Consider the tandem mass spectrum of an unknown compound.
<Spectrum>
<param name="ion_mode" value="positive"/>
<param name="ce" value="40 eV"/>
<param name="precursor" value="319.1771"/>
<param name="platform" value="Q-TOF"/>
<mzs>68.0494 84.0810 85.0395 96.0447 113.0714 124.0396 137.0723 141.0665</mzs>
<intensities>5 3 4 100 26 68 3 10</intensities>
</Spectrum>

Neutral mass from [M+H]+: 319.1771 - 1.0073 = 318.1698 Da.
Exam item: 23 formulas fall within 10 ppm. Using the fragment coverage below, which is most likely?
C9H22N10OS -0.2 ppm, 100%
C13H23FN4O4 -1.6 ppm, 100%
C16H22N4O3 +2.0 ppm, 100%
C14H27N2O4P -3.2 ppm, 100%
Tied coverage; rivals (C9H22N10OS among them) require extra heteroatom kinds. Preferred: C16H22N4O3, +2.0 ppm, RDBE 8.
Subformula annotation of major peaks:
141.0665 C6H9N2O2+, loss of C10H14N2O
137.0723 C7H9N2O+, loss of C9H14N2O2
124.0396 C6H6NO2+, loss of C10H17N3O
113.0714 C5H9N2O+, loss of C11H14N2O2
96.0447 C5H6NO+, loss of C11H17N3O2
85.0395 C3H5N2O+, loss of C13H18N2O2
68.0494 C4H6N+, loss of C12H17N3O3
Name: N-[(1S,2R)-2-[(1-ethyl-1H-pyrazol-4-yl)oxy]cyclopentyl]-2,4-dimethyl-1,3-oxazole-5-carboxamide; Formula: C16H22N4O3; SMILES: CCn1cc(OC2CCCC2NC(=O)c2oc(C)nc2C)cn1
Alternative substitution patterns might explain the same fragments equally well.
